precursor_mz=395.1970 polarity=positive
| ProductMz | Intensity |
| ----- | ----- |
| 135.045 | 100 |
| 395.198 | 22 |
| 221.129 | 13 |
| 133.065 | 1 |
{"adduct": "[M+H]+", "candidate_formulas": "C23H26N2O4 (+1.2 ppm), C17H35N2O2PS2 (+5.0 ppm), C13H29F3N4O4S (+9.0 ppm); 89 CHNOPSFCl formulas within 10 ppm", "formula": "C23H26N2O4", "precursor_ion": "C23H27N2O4+", "diagnostic_ions": "135.045 = methylenedioxybenzyl or methoxybenzoyl", "name": "2-(3,4-dihydro-2H-1-benzopyran-4-yl)-1-[4-(4-methoxybenzoyl)piperazin-1-yl]ethan-1-one", "smiles": "COc1ccc(C(=O)N2CCN(C(=O)CC3CCOc4ccccc43)CC2)cc1", "instrument": "Bruker timsTOF Pro 2", "collision_energy": "20 eV", "ccs": "194.1"}
